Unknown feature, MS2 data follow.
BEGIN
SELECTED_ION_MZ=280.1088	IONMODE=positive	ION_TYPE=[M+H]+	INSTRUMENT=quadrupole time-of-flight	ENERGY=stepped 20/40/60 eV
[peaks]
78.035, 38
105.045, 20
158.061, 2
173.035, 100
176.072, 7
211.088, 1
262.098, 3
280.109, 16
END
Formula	C16H13N3O2
Smiles	Cc1ccccc1NC(=O)c1cnc2ccccn2c1=O
